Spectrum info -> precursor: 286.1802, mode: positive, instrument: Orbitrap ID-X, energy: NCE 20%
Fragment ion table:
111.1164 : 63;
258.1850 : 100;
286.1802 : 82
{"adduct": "[M+H-H2O]+", "candidate_formulas": "C18H25NO3 (+0.1 ppm), C16H27F2NS (+0.9 ppm), C13H26ClN5O (+3.0 ppm), C13H25F4NO2 (+4.4 ppm); 8 CHNOPSFCl formulas within 5 ppm", "formula": "C18H25NO3", "rdbe": "7", "groups": "carboxylic acid; amide; benzene ring", "smiles": "Cc1ccc(NC(=O)C2CCC(C)(C(=O)O)C2(C)C)cc1C"}
